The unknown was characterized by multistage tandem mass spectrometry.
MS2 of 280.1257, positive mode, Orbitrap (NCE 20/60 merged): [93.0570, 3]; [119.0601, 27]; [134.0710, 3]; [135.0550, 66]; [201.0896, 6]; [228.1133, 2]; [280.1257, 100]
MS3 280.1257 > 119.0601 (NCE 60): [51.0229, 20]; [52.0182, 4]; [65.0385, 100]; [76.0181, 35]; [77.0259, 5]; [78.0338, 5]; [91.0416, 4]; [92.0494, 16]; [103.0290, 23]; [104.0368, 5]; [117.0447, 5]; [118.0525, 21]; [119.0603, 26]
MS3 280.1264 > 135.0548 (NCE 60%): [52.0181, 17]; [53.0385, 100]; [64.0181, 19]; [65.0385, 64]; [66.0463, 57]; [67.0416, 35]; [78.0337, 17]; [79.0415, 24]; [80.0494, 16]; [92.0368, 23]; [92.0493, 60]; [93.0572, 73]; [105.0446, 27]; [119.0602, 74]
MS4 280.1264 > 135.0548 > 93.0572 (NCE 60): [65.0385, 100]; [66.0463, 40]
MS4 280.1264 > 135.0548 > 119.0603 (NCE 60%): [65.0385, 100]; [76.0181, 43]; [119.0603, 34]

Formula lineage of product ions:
C14H16F2N3O+ -(C7H9F2NO)-> C7H7N2+
C14H16F2N3O+ -(C7H9F2N)-> C7H7N2O+ -(CNO)-> C6H7N+
C14H16F2N3O+ -(C7H9F2N)-> C7H7N2O+ -(O)-> C7H7N2+
{"adduct": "[M+H]+", "formula": "C14H15F2N3O", "smiles": "Cc1cncc(-c2noc(C3(C(F)F)CCCC3)n2)c1"}
